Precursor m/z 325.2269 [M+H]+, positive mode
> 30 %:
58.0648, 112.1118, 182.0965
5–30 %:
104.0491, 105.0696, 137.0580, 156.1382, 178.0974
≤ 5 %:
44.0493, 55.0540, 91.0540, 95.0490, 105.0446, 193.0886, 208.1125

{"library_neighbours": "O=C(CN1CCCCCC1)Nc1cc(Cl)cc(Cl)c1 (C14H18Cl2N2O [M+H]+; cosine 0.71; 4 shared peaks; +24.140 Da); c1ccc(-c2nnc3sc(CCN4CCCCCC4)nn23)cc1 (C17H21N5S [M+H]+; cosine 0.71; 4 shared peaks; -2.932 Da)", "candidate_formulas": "C11H26F2N8O (-0.4 ppm), C21H28N2O (-1.7 ppm), C13H30ClFN6 (-2.6 ppm), C14H25FN8 (+3.1 ppm); 6 CHNOPSFCl formulas within 5 ppm", "formula": "C21H28N2O", "fragments": "182.0965 C13H12N+, 156.1382 C9H18NO+, 112.1118 C7H14N+, 105.0696 C8H9+, 104.0491 C7H6N+, 95.0490 C6H7O+, 58.0648 C3H8N+, 55.0540 C4H7+", "smiles": "OC(CN1CCCCCC1)CN(c1ccccc1)c1ccccc1", "instrument": "Orbitrap ID-X", "collision_energy": "NCE 60"}
